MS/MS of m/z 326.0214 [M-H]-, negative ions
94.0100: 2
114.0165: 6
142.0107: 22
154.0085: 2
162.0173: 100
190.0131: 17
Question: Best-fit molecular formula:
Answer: C13H8F3N3O2S
Question: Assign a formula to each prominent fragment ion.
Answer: 162.0173 C6H3F3NO-; 142.0107 C6H2F2NO-; 114.0165 C5H2F2N-
Question: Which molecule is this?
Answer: 1-{[3-(thiophen-3-yl)-1,2,4-oxadiazol-5-yl]methyl}-3-(trifluoromethyl)-1,2-dihydropyridin-2-one
Question: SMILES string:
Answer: o1nc(-c2ccsc2)nc1Cn1cccc(C(F)(F)F)c1=O
Question: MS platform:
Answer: Bruker timsTOF Pro 2
Question: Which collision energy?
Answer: 40 eV
Question: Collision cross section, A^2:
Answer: 166.6
